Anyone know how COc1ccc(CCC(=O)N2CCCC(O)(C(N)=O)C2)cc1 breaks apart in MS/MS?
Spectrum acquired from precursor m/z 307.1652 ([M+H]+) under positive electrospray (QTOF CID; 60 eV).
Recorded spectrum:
71.049 | 4; 77.039 | 16; 78.046 | 12; 82.065 | 10; 84.081 | 6; 91.055 | 12; 98.061 | 3; 100.076 | 46; 106.042 | 4; 110.060 | 7; 116.071 | 4; 121.065 | 100
CCS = 165.1
